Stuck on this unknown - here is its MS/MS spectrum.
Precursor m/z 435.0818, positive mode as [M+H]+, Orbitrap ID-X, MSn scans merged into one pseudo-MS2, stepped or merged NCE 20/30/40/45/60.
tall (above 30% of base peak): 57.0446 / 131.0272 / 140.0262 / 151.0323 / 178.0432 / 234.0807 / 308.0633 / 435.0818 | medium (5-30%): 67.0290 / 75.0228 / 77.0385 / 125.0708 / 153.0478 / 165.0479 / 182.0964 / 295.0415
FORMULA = C18H19ClN6OS2
SMILES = Cc1cc(C)nc(SCc2nnc(SCC(=O)Nc3cccc(Cl)c3)n2C)n1
